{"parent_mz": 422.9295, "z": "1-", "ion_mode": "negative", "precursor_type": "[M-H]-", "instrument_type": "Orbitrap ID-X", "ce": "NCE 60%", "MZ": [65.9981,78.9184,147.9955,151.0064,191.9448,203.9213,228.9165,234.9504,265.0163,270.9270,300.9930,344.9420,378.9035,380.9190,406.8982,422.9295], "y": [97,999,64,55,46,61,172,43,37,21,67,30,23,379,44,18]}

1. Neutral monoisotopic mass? 423.9381
2. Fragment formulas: 406.8982 C16H6BrCl2N2O2-, 380.9190 C15H8BrCl2N2O-, 300.9930 C15H7Cl2N2O-, 265.0163 C15H6ClN2O-, 234.9504 C9H4BrN2O-, 78.9184 Br-
3. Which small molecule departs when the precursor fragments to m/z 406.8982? CH4
4. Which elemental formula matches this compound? C17H11BrCl2N2O2
5. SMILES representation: CC(=O)c1c(Nc2ccc(Cl)cc2)[nH]c2c(Br)ccc(Cl)c2c1=O
